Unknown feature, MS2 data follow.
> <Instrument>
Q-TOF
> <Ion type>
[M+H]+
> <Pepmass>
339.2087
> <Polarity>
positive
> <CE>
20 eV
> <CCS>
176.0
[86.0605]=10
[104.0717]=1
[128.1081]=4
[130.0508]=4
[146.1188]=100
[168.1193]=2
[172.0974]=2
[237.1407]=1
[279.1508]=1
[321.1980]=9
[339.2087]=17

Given [M+H]+, one obtains M = 339.2087 - 1.0073 = 338.2014 Da.
Formula: C18H27FN2O3, +2.5 ppm, RDBE 6 (one of 30 candidates at 10 ppm).
Explaining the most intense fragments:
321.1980 C18H26FN2O2+, loss of water (H2O)
146.1188 C7H16NO2+, loss of C11H12FNO
128.1081 C7H14NO+, loss of C11H14FNO2
86.0605 C4H8NO+, loss of C14H20FNO2
Rough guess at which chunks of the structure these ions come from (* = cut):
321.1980 *C(C)CC1COCCN1C(=O)NCC(C)(C)c1cccc(F)c1
146.1188 *N1CCOCC1CC(C)O
128.1081 *C(C)CC1COCCN1*
86.0605 *C1COCCN1*
Assigned: N-[2-(3-fluorophenyl)-2-methylpropyl]-3-(2-hydroxypropyl)morpholine-4-carboxamide / C18H27FN2O3 / OC(C)CC1COCCN1C(=O)NCC(C)(C)c1cccc(F)c1
